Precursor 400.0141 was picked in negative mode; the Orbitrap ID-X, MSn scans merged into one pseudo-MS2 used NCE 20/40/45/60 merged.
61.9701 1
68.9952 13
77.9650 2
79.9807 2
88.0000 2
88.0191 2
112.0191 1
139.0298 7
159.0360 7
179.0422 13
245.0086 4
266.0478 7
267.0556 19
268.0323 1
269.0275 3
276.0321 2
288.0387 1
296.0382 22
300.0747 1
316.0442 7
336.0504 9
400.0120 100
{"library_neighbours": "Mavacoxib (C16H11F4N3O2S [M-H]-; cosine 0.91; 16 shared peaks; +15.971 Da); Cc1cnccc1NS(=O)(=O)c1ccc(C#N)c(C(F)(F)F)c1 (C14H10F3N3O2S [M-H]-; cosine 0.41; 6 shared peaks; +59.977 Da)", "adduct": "[M-H]-", "neutral_mass": "401.0213", "formula": "C16H11ClF3N3O2S", "class": "Pyrazoles", "smiles": "NS(=O)(=O)c1ccc(-n2nc(C(F)(F)F)cc2-c2ccc(Cl)cc2)cc1"}
